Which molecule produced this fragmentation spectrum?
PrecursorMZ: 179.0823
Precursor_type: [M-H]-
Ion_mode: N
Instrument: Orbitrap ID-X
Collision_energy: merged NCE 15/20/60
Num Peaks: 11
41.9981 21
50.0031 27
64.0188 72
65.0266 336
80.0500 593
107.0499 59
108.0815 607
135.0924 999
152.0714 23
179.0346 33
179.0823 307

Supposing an [M-H]- ion, M works out to 179.0823 + 1.0073 = 180.0896 Da.
Of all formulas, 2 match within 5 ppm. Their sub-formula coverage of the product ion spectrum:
C9H12N2O2 -1.7 ppm, 100%
C4H13ClN6 +3.1 ppm, 0%
C4H13ClN6 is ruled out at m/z 135.0924, a fragment that C9H12N2O2 explains as C8H11N2-.
Fragment-based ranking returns C9H12N2O2; error = -1.7 ppm, RDBE = 5.
Annotated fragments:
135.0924 C8H11N2-, loss of carbon dioxide (CO2)
65.0266 C4H3N-, loss of C5H8NO2
64.0188 C4H2N-, loss of C5H9NO2
This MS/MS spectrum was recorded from Cn1ncc(C2CCC2)c1C(=O)O, which has the formula C9H12N2O2.
